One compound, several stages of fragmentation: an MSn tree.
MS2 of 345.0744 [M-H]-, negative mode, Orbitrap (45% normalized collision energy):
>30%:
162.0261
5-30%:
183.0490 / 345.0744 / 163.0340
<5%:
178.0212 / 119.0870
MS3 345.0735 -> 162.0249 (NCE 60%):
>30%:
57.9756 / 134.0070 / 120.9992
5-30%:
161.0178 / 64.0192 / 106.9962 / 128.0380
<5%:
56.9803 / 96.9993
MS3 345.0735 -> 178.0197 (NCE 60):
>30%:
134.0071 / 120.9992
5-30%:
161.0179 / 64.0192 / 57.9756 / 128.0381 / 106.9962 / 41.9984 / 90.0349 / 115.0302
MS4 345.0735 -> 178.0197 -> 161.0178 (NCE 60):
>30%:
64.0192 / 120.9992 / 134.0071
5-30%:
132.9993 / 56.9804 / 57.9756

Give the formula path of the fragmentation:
C17H17N2O2S2- -(C9H11O2S)-> C8H6N2S-
Elemental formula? C17H18N2O2S2
SMILES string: Cc1cc(C)c(S(=O)(=O)Nc2nc3c(C)cccc3s2)c(C)c1
